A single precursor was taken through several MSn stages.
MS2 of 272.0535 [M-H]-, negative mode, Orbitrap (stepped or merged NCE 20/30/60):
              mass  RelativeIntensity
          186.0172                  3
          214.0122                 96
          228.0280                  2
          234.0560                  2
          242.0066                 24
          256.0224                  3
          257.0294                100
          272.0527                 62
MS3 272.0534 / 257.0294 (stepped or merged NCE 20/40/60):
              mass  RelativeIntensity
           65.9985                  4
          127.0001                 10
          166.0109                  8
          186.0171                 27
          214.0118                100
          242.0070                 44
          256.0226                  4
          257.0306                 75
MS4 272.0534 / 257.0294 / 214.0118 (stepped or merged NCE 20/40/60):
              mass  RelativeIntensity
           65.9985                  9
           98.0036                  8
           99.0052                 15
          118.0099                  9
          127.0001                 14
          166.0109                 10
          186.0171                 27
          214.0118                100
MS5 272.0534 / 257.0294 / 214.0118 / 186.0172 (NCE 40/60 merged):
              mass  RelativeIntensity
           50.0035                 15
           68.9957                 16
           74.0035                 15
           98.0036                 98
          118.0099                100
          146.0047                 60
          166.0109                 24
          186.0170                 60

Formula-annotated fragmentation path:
C12H9F3NO3-, minus CH3 gives C11H6F3NO3-, minus C2H3O gives C9H3F3NO2-, minus CO gives C8H3F3NO-
Formula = C12H10F3NO3
Smiles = O=c1cc(C(F)(F)F)c2cc(OC)c(OC)cc2[nH]1
